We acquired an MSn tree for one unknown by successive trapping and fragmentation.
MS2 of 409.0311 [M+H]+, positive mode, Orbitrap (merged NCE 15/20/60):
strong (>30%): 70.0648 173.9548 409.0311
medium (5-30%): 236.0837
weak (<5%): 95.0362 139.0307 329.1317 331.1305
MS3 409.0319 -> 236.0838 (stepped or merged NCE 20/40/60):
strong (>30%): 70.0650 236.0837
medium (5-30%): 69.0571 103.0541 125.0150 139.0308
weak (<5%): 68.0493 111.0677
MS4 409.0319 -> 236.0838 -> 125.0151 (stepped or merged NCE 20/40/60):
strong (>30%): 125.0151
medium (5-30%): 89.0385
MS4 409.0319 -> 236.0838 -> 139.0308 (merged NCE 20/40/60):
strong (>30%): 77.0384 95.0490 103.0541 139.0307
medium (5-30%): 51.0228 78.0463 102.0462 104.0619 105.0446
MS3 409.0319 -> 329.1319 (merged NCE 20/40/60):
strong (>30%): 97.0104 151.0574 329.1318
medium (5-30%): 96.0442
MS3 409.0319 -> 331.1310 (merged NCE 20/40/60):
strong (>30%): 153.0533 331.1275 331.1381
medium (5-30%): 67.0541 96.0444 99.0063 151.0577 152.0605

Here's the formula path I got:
C18H19BrClN2O2+ -(C5H4BrNO)-> C13H15ClNO+ -(C6H9NO)-> C7H6Cl+
C18H19BrClN2O2+ -(C5H4BrNO)-> C13H15ClNO+ -(C5H7NO)-> C8H8Cl+
Q: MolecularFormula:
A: C18H18BrClN2O2
Q: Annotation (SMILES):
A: O=C(CCc1cccc(Cl)c1)N1CCC(Oc2ccncc2Br)C1
